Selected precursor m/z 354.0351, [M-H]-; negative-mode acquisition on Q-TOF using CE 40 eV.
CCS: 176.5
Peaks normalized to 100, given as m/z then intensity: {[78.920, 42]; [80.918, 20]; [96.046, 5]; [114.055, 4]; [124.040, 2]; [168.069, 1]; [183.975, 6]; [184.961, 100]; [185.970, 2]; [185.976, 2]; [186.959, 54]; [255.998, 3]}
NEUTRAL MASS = 355.0419
DIAGNOSTIC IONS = 78.920 = bromide
FORMULA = C15H18BrNO4
GROUPS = carboxylic acid; amide; benzene ring; aryl bromide
SMILES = Cc1ccc(OC(C)C(=O)NC2CC(C(=O)O)C2)c(Br)c1
NAME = (1s,3s)-3-[2-(2-bromo-4-methylphenoxy)propanamido]cyclobutane-1-carboxylic acid
